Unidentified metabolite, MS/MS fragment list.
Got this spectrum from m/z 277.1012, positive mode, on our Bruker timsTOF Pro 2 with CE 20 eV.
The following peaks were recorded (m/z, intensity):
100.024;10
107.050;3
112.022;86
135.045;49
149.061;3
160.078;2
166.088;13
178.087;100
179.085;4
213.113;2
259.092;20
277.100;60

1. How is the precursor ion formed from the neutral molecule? [M+H]+
2. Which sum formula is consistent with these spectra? C14H16N2O2S
3. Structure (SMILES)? Cc1ncsc1CN(C)Cc1ccc(C(=O)O)cc1
